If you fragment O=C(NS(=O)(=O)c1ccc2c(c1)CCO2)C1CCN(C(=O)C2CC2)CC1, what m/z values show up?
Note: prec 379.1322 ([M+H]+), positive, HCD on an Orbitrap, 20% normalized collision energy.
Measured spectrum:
strong (>30%): 183.011 180.102 179.118 112.076
medium (5-30%): 379.132 311.107 152.107 69.033
weak (<5%): 195.113 127.087 84.081
